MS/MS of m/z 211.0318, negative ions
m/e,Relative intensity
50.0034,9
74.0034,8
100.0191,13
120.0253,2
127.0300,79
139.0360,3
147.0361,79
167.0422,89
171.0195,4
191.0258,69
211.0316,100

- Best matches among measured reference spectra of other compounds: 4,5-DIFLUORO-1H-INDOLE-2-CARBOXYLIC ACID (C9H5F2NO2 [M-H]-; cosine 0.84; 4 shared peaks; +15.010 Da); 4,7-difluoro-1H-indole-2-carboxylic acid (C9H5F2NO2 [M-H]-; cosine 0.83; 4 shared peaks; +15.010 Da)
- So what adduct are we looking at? [M-H]-
- Candidate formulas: C14H9Cl (-1.0 ppm), C6H13ClN2O2S (+2.1 ppm), C9H6F2N2O2 (-3.1 ppm); 6 CHNOPSFCl formulas within 5 ppm
- Candidate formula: C9H6F2N2O2
- Which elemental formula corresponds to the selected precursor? C9H5F2N2O2-
- Which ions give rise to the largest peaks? 191.0258 C9H4FN2O2-, 171.0195 C9H3N2O2-, 167.0422 C8H5F2N2-, 147.0361 C8H4FN2-, 127.0300 C8H3N2-, 100.0191 C7H2N-
- Deduced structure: O=C(O)c1ccc2nc(C(F)F)[nH]c2c1
- Instrument: Orbitrap ID-X, MSn scans merged into one pseudo-MS2
- CE: stepped or merged NCE 20/40/45/60
